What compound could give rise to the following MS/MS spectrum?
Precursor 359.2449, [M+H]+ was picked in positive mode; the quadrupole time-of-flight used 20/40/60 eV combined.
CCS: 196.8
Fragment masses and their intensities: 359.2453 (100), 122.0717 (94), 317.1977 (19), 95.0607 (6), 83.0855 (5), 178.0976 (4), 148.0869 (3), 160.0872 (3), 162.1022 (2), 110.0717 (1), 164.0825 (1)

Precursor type [M+H]+; M(neutral) = 359.2449 - 1.0073 = 358.2376 Da.
Formula: C20H30N4O2, +2.1 ppm, RDBE 8 (one of 24 candidates at 10 ppm).
Fragment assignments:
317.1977 C17H25N4O2+, loss of C3H6
178.0976 C9H12N3O+, loss of C11H19NO
122.0717 C6H8N3+, loss of C14H23NO2
95.0607 C5H7N2+, loss of C15H24N2O2
83.0855 C6H11+, loss of C14H20N4O2
Here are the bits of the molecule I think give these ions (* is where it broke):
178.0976 *CC1(O*)CN(c2cc(C)ncn2)C1
95.0607 *c1cc(C)ncn1
83.0855 *C1(C)CC(C)C1
Annotation: Cc1cc(N2CC3(CN(C(=O)C4(C)CC(C)C4)CC(C)(C)O3)C2)ncn1, C20H30N4O2
This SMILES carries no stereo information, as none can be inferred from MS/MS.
